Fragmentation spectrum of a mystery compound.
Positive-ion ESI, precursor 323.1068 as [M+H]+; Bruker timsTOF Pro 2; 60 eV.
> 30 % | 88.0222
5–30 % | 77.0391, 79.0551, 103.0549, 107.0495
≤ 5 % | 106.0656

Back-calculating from [M+H]+, 323.1068 - 1.0073 yields a neutral mass of 322.0995 Da.
70 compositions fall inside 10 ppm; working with C15H18N2O4S (+2.5 ppm; RDBE 8).
Assign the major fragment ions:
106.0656 C7H8N+, loss of C8H11NO4S
103.0549 C8H7+, loss of C7H12N2O4S
88.0222 C3H6NS+, loss of C12H13NO4
79.0551 C6H7+, loss of C9H12N2O4S
77.0391 C6H5+, loss of C9H14N2O4S; phenyl
Here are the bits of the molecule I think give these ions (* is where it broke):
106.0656 *NC(*)c1ccccc1
103.0549 *CC(*)c1ccccc1
88.0222 *C1CSCN1*
79.0551 *c1ccccc1
The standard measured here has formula C15H18N2O4S and structure CC(=O)N1CSCC1C(=O)NC(CC(=O)O)c1ccccc1.
